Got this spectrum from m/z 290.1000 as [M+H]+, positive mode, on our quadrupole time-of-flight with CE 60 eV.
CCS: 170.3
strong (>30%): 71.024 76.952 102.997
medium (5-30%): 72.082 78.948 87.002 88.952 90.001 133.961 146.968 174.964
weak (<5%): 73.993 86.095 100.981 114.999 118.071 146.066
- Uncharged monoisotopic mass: 289.0919
- What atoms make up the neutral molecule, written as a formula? C11H19N3O2S2
- Assign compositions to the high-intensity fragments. 146.968 C3H3N2OS2+; 133.961 C2H2N2OS2+; 102.997 C2H3N2OS+; 90.001 C2H4NOS+; 87.002 C2H3N2S+
- Sum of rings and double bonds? 4
- Detected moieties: amide, thioether
- What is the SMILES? CC(C)CNC(=O)CSc1nnc(OC(C)C)s1
